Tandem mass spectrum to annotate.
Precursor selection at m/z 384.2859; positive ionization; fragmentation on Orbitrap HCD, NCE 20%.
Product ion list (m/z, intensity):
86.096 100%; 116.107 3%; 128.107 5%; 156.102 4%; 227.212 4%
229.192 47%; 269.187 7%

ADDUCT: [M+H]+
FORMULA: C20H37N3O4
SMILES: CCCCC(C=O)NC(=O)C(CC(C)C)NC(=O)C(CC(C)C)NC(C)=O
NAME: Calpain inhibitor I
